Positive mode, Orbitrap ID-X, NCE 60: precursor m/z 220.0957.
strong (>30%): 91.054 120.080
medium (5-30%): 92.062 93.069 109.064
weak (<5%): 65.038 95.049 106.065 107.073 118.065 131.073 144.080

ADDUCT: [M+H]+
FRAGMENTS: 120.080 C8H10N+, 93.069 C7H9+, 91.054 C7H7+
FORMULA: C12H13NO3
RDBE: 7
SMILES: Cc1cccc(N2CC(C(=O)O)CC2=O)c1
